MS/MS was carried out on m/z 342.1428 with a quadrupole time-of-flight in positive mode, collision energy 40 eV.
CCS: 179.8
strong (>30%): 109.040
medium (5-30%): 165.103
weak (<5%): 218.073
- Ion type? [M+H]+
- Neutral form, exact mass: 341.1351
- Candidate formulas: C16H18F3N3O2 (+1.2 ppm), C14H29ClNO2PS (+3.0 ppm), C15H23ClF3NO2 (-4.2 ppm), C13H19N5O6 (+5.8 ppm), C15H20FN3O5 (-9.3 ppm); 58 CHNOPSFCl formulas within 10 ppm
- Molecular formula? C16H18F3N3O2
- Fragment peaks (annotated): 165.103 C9H13N2O+
- Groups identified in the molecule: amide; benzene ring; pyrazole; aryl fluoride
- SMILES: c1c(F)ccc(NC(=O)c2cc(C)n(C(C)CC)n2)c1OC(F)F
